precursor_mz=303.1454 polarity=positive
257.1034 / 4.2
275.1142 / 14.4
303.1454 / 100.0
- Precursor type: [M+H]+
- Write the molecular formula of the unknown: C15H18N4O3
- Fragment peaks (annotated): 275.1142 C13H15N4O3+; 257.1034 C13H13N4O2+
- What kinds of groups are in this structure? ester, aniline nitrogen, benzene ring, pyrimidine
- Canonical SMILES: CCOC(=O)c1cnc(Nc2ccc(OCC)cc2)nc1N
- Which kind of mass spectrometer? Orbitrap ID-X
- CE: 20% (normalized)
